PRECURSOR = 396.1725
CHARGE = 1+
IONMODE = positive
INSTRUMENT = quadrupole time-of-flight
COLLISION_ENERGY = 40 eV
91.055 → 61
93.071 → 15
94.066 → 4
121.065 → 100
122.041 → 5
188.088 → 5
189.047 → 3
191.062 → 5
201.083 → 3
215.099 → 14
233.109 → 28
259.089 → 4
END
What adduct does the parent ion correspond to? [M+H]+
Based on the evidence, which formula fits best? C22H22FN3O3
Write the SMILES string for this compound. COc1ccccc1CNC(=O)C1CCOC1c1cnn(-c2ccccc2F)c1
